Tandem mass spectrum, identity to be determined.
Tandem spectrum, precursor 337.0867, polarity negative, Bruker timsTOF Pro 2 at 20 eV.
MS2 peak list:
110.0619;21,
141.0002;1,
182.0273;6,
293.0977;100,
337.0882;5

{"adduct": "[M-H]-", "formula": "C15H18N2O5S", "rdbe": "8", "groups": "carboxylic acid, amide, sulfonamide, benzene ring, piperazine", "name": "1-[4-(benzenesulfonyl)piperazine-1-carbonyl]cyclopropane-1-carboxylic acid", "smiles": "O=C(O)C1(C(=O)N2CCN(S(=O)(=O)c3ccccc3)CC2)CC1"}
